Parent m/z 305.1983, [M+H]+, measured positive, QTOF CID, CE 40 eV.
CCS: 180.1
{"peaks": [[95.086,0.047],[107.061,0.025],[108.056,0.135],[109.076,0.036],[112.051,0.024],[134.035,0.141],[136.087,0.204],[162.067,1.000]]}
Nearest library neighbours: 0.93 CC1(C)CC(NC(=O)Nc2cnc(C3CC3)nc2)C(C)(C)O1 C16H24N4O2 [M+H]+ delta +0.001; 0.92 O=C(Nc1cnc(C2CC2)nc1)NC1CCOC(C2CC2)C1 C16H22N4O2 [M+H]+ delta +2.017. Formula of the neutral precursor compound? C16H24N4O2. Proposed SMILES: COCCC1(CNC(=O)Nc2cnc(C3CC3)nc2)CCC1. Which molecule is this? 1-(2-cyclopropylpyrimidin-5-yl)-3-{[1-(2-methoxyethyl)cyclobutyl]methyl}urea.
